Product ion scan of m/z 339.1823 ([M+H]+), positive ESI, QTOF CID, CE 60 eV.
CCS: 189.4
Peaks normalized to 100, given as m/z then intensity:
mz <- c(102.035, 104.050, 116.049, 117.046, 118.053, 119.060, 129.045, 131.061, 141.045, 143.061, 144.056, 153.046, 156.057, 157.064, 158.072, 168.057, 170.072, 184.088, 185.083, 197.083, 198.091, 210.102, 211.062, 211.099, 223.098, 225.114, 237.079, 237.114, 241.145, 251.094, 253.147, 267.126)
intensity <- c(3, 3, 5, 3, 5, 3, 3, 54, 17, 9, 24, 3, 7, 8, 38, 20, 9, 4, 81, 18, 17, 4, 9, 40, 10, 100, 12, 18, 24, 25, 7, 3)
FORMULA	C19H22N4O2
SMILES	CC(C)(C)c1cc(NC(=O)C2CCOC2)n(-c2ccc(C#N)cc2)n1
